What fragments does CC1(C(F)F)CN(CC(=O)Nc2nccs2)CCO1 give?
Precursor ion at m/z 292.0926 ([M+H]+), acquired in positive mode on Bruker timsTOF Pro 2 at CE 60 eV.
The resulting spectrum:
70.0660 7 C4H8N+
73.0458 5 C4H6F+
91.0365 2 C4H5F2+
101.0173 3 C3H5N2S+
112.0761 2 C6H10NO+
117.0589 3 C5H8FNO+
120.0625 2 C5H8F2N+
121.0467 4 C5H7F2O+
134.0785 4 C6H10F2N+
136.0940 5 C6H12F2N+
144.0828 5 C7H11FNO+
164.0890 100 C7H12F2NO+
Collision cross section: 159.4
